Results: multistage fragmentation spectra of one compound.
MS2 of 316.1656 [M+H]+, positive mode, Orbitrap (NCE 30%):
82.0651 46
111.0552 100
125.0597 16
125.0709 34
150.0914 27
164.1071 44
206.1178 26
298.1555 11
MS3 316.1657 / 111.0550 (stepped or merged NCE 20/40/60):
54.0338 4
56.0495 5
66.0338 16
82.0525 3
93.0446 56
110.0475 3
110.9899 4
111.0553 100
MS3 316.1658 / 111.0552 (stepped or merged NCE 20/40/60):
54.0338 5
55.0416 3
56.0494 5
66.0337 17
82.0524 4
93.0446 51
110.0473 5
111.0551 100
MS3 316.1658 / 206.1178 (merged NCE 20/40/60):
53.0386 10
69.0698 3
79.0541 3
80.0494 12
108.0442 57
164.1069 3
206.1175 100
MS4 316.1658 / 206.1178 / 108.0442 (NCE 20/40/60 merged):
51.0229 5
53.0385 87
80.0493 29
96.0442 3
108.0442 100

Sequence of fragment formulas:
C17H22N3O3+, minus C12H15NO2 gives C5H7N2O+
C17H22N3O3+, minus C12H15NO2 gives C5H7N2O+
Composition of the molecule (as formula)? C17H21N3O3
Name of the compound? EiM08-38832
SMILES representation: COc1ncccc1NC(=O)CC1(n2cccc2)CCOCC1
